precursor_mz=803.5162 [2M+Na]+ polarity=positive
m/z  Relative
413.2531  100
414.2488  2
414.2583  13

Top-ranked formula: C21H34N4O3
Instrument: Bruker timsTOF Pro 2
CE: 20 eV
CCS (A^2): 293.0
